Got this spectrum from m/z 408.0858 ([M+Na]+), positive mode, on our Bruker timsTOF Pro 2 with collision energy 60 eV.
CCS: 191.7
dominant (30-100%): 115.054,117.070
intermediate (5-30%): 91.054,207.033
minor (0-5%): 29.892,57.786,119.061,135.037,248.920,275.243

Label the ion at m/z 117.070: C9H9+. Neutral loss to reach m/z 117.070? C9H9F3NNaO3S. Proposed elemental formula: C18H18F3NO3S. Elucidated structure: O=S(=O)(c1cccc(C(F)(F)F)c1)N(CCO)C1CCc2ccccc21.
